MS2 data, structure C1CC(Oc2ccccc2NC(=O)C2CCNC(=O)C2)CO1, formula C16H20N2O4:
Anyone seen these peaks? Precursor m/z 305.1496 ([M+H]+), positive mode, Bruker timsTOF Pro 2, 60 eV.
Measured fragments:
98.060 (100) C5H8NO+ / 110.060 (61) C6H8NO+ / 70.066 (42) C4H8N+ / 92.050 (32) C6H6N+ / 126.054 (28) C6H8NO2+ / 80.049 (23) C5H6N+ / 120.045 (17) C7H6NO+ / 71.049 (17) C4H7O+ /
65.038 (12) C5H5+ / 69.035 (10) C4H5O+ / 93.033 (10) C6H5O+ / 109.053 (8) C6H7NO+
